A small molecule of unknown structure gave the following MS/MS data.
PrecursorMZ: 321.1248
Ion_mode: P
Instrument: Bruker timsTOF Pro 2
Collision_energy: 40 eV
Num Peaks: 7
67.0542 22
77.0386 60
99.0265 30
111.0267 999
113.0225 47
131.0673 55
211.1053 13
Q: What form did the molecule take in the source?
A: [M+H]+
Q: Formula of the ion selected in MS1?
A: C14H20F3N2OS+
Q: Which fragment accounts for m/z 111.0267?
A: C6H7S+
Q: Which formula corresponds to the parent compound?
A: C14H19F3N2OS
Q: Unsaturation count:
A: 5
Q: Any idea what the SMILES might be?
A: O=C(NCCc1cccs1)NC1CCC(C(F)(F)F)CC1
